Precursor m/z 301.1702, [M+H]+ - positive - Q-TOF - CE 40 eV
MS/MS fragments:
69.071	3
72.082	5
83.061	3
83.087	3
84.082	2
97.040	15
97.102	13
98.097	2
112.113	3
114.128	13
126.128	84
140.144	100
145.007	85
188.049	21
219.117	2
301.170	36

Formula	C13H24N4O2S
Groups	tertiary amine; sulfonamide; piperidine; pyrazole
Smiles	Cn1nccc1S(=O)(=O)NCCN1CCCC(C)(C)C1
